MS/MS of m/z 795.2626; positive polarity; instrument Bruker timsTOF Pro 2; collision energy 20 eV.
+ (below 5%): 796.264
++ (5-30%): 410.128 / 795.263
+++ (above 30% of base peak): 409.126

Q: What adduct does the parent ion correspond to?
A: [2M+Na]+
Q: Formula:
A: C20H17F3N4O
Q: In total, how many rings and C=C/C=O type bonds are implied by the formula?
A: 13
